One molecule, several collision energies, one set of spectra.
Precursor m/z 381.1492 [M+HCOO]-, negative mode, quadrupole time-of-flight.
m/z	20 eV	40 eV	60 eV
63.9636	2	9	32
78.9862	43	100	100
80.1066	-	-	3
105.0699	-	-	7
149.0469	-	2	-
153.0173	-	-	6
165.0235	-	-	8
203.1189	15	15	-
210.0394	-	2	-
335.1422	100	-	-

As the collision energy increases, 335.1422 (C17H23N2O3S-) gives way to 78.9862 (CH3O2S-) as the dominant ion.
Fragments	335.1422 C17H23N2O3S-; 203.1189 C12H15N2O-; 78.9862 CH3O2S-; 63.9636 O2S-
Formula	C17H24N2O3S
Smiles	CC1CCC(NC(=O)N2CCC(S(C)(=O)=O)C2)c2ccccc21
